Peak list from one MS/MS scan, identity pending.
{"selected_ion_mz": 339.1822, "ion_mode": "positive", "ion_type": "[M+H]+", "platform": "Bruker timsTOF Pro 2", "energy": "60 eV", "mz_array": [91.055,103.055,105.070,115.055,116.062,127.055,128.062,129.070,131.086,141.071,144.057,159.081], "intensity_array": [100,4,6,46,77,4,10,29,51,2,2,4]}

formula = C19H22N4O2
smiles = Cc1ccc(C2CC2)c(C(=O)N2CCC(c3cc(O)nc(N)n3)C2)c1
